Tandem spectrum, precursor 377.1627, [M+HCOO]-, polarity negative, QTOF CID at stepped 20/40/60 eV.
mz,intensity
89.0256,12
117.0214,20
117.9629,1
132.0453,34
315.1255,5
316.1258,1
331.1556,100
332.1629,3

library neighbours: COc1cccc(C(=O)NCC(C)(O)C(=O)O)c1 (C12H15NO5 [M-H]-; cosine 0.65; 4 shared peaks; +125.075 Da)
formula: C20H20N4O
fragments: 331.1556 C20H19N4O-, 315.1255 C19H15N4O-, 132.0453 C8H6NO-
neutral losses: CH2O2 (formic acid from the adduct) to 331.1556
smiles: COc1ccc(CNc2cc(-c3ccccc3C)nn2C)cc1C#N
